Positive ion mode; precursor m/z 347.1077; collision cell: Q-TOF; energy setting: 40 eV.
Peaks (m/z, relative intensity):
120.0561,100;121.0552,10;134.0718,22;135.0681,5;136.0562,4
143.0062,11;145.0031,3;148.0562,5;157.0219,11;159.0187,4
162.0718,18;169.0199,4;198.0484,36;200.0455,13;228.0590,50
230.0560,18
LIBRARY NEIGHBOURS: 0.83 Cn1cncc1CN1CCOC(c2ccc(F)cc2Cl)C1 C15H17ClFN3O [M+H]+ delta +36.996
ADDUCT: [M+H]+
NEUTRAL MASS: 346.0997
CANDIDATE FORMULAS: C15H23O5PS (+0.1 ppm), C14H19FN2O5S (+1.6 ppm), C17H16ClFN4O (+2.2 ppm), C17H18F4OS (-3.0 ppm), C8H17F3N8S2 (+10.0 ppm); 93 CHNOPSFCl formulas within 10 ppm
FORMULA: C17H16ClFN4O
FRAGMENTS: 228.0590 C11H12ClFNO+; 198.0484 C10H10ClFN+; 120.0561 C6H6N3+
SMILES: Fc1ccc(C2CN(Cc3cn4cccnc4n3)CCO2)c(Cl)c1
